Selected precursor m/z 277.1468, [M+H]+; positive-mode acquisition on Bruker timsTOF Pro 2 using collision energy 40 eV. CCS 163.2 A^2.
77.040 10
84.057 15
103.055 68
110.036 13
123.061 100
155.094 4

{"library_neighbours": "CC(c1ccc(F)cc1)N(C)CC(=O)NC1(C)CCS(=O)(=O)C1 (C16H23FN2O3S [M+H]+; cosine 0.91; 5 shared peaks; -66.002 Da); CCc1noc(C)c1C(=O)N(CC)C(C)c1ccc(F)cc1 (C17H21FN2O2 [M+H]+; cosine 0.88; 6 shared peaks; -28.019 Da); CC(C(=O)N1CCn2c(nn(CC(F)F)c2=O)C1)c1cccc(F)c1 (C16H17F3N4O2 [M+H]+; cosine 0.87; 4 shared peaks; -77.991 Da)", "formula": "C14H17FN4O", "precursor_ion": "C14H18FN4O+", "fragments": "155.094 C6H11N4O+; 123.061 C8H8F+; 110.036 C4H4N3O+; 84.057 C3H6N3+", "smiles": "CCN(C(=O)Nc1cn[nH]c1)C(C)c1ccc(F)cc1"}
